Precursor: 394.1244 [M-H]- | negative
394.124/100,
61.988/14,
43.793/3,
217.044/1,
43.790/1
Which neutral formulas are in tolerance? C16H16F3N7O2 (-0.2 ppm), C11H28ClFN5O3PS (-1.6 ppm), C19H18FN7S (-3.0 ppm), C12H25Cl2F2N5O3 (+3.6 ppm), C16H27FNO5PS (-3.8 ppm); 68 CHNOPSFCl formulas within 5 ppm. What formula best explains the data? C16H16F3N7O2. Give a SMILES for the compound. Cc1nc(C(=O)NC(CO)Cc2ccccc2)nn1-c1n[nH]c(C(F)(F)F)n1. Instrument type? Orbitrap ID-X. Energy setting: NCE 20%.
